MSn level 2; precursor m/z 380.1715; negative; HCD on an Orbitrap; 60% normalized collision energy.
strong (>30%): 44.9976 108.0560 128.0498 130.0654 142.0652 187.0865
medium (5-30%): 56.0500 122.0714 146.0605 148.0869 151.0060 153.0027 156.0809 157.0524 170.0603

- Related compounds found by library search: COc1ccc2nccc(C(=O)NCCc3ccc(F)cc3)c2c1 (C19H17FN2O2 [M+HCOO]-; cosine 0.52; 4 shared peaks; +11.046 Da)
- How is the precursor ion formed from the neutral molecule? [M+HCOO]-
- State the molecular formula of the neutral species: C19H21N5O
- What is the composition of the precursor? C20H22N5O3-
- What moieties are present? amide; benzene ring; indole
- Predicted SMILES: Cc1ccc(N2CC(N(C)C(=O)Cc3c[nH]c4ccccc34)C2)nn1
